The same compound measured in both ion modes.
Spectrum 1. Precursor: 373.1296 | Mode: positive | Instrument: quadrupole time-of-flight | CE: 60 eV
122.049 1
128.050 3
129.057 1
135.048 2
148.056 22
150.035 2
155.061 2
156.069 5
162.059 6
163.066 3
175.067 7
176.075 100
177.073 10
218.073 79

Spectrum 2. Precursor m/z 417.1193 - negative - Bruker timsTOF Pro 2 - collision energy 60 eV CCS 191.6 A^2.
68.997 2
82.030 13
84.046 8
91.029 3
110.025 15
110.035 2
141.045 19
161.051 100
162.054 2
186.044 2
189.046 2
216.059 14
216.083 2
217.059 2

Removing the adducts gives 372.1223 from 373.1296 as [M+H]+; 372.1211 from 417.1193 as [M+HCOO]-.
Q: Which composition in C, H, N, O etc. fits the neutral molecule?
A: C16H16F4N4O2
Q: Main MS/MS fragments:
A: from the [M+H]+ precursor, 218.073 C11H9FN3O+, 176.075 C10H9FN2+, 175.067 C10H8FN2+, 162.059 C9H7FN2+, 156.069 C10H8N2+
Q: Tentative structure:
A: c1(-n2ccnc2)ccc(CNC(=O)N2CCC(O)(C(F)(F)F)C2)cc1F
